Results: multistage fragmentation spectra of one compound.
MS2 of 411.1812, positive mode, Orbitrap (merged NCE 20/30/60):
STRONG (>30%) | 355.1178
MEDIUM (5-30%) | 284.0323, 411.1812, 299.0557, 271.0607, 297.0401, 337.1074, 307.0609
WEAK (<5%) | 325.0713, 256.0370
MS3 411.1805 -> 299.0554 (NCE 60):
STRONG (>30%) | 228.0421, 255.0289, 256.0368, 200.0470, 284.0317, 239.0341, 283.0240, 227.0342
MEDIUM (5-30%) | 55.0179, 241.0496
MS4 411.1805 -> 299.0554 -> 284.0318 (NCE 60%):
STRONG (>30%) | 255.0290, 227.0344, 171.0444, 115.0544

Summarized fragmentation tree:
C24H27O6+ -(C8H16)-> C16H11O6+ -(CH3)-> C15H8O6+
Adduct: [M+H]+
Formula: C24H26O6
Class: Organoheterocyclic compounds > Benzopyrans > 1-benzopyrans
Name: Cratoxyarborenone E
Smiles: c1(O)cc(O)c2c(=O)c3cc(O)c(OC)c(CC=C(C)C)c3oc2c1CC=C(C)C
Main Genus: Cratoxylum
